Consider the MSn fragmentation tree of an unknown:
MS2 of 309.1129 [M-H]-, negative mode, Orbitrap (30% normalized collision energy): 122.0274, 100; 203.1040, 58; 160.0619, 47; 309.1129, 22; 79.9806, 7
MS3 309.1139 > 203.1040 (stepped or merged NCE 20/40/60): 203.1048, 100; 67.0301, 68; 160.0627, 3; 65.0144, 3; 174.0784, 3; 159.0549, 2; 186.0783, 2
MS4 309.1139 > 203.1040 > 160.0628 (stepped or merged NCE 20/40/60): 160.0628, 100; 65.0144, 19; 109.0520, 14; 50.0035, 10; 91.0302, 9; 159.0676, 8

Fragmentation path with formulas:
C12H17N6O2S- -(C3H6O2S)-> C9H11N6- -(C2H5N)-> C7H6N5-
{"formula": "C12H18N6O2S", "smiles": "CCCS(=O)(=O)NCCNc1ccc(-n2cccn2)nn1"}
